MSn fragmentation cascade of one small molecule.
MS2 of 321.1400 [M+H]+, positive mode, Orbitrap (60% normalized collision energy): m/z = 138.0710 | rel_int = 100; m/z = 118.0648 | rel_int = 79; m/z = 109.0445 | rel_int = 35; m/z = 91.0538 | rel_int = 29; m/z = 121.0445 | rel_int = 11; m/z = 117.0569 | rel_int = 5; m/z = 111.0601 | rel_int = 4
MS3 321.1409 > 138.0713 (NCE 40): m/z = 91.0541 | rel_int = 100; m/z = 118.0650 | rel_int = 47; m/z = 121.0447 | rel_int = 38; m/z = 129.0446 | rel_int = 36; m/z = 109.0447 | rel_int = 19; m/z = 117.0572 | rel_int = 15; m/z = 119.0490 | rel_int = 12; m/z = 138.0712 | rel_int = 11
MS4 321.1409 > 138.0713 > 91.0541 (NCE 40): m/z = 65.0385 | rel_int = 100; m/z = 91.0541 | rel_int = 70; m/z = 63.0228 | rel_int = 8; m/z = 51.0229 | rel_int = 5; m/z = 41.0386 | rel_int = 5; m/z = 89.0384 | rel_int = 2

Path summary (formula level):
C17H19F2N2O2+ -(C9H10FNO2)-> C8H9FN+ -(CH2FN)-> C7H7+
{"formula": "C17H18F2N2O2", "smiles": "COC(CNC(=O)NCc1ccc(F)cc1)c1cccc(F)c1"}
